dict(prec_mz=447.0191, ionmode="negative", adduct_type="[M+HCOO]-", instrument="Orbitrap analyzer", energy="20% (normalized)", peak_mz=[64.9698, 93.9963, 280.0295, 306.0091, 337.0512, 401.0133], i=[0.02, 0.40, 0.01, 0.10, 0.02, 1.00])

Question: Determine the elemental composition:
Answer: C16H16Cl2N2O4S
Question: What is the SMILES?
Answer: CNS(=O)(=O)c1cc(C(=O)N2CCc3c(Cl)cc(Cl)cc3C2)c(C)o1
